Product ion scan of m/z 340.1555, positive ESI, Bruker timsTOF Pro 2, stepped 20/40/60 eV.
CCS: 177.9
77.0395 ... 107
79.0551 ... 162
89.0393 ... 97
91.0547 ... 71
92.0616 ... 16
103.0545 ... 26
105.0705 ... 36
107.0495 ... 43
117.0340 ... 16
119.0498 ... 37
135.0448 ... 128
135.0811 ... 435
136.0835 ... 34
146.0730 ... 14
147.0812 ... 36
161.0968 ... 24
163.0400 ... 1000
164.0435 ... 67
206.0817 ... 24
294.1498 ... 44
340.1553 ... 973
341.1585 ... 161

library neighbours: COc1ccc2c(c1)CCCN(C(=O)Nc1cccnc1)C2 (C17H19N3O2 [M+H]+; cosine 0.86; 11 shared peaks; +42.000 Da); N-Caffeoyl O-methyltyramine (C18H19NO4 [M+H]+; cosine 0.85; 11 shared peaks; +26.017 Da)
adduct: [M+H]+
candidate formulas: C20H21NO4 (+3.4 ppm), C18H23F2NOS (+4.1 ppm), C16H23FN3O2P (-8.8 ppm); 47 CHNOPSFCl formulas within 10 ppm
formula: C20H21NO4
precursor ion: C20H22NO4+
diagnostic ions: 107.0495 = hydroxybenzyl, 91.0547 = benzyl/tropylium, 77.0395 = phenyl
groups: carboxylic acid; amide; methoxy; benzene ring
smiles: COc1ccc2c(c1)N(C(=O)c1cccc(CC(=O)O)c1)CCCC2
